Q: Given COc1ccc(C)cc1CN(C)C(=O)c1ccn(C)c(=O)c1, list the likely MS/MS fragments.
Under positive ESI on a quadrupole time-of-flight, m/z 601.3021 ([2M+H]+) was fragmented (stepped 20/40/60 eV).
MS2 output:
301.155 -> I=1.00 C17H21N2O3+
135.081 -> I=0.49 C9H11O+
105.070 -> I=0.11 C8H9+
136.039 -> I=0.04 C7H6NO2+
179.082 -> I=0.04 C9H11N2O2+
